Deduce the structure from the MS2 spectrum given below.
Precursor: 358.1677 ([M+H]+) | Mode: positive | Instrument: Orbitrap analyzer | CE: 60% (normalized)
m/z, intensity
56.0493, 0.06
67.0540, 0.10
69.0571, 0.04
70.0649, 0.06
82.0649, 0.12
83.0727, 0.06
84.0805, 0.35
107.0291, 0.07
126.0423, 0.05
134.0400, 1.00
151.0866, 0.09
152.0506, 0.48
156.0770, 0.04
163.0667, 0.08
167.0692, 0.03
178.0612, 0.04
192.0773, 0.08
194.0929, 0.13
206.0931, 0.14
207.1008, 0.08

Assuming [M+H]+, subtracting the adduct gives 358.1677 - 1.0073 = 357.1604 Da for the neutral.
Formula: C18H20FN5O2, +0.9 ppm, RDBE 11 (one of 25 candidates at 5 ppm).
Breaking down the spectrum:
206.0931 C10H12N3O2+, loss of C8H9FN2
194.0929 C9H12N3O2+, loss of C9H9FN2
192.0773 C9H10N3O2+, loss of C9H11FN2
134.0400 C8H5FN+, loss of C10H16N4O2
84.0805 C5H10N+, loss of C13H11FN4O2; tetrahydropyridinium (piperidine type)
82.0649 C5H8N+, loss of C13H13FN4O2
67.0540 C5H7+, loss of C13H14FN5O2
Putative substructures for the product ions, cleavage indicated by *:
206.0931 *C1CCCN(c2cc(=O)n(C)c(=O)n2*)C1
134.0400 *Cc1cc(F)ccc1C#N
82.0649 *C1CCCN(*)C1
Compound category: Benzonitriles
Annotated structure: Trelagliptin (C18H20FN5O2), Cn1c(=O)cc(N2CCCC(N)C2)n(Cc2cc(F)ccc2C#N)c1=O
The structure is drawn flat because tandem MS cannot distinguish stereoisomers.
